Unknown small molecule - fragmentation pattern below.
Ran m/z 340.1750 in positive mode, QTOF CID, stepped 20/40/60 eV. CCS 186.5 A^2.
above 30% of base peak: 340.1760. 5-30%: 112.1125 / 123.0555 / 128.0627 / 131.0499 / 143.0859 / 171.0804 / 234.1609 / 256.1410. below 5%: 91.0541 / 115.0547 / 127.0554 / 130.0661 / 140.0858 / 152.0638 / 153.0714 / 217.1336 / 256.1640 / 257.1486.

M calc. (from [M+Na]+): 340.1750 - 22.9892 = 317.1858 Da
Candidate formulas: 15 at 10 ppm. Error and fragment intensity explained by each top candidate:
C13H24FN5O3 -1.7 ppm, 75%
C16H23N5O2 +1.9 ppm, 85%
C14H28N3O3P -3.3 ppm, 43%
Of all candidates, C16H23N5O2 explains the product ions best (+1.9 ppm, RDBE 8).
The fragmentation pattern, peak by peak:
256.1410 C13H19N3NaO+, loss of C3H4N2O
234.1609 C13H20N3O+, loss of C3H3N2NaO
123.0555 C6H7N2O+, loss of C10H16N3NaO
112.1125 C7H14N+, loss of C9H9N4NaO2
Everything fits 4,5-dimethyl-N-[1-(5-methyl-1,2,4-oxadiazol-3-yl)cycloheptyl]-1H-pyrazole-3-carboxamide, C16H23N5O2, SMILES Cc1nc(C2(NC(=O)c3n[nH]c(C)c3C)CCCCCC2)no1.
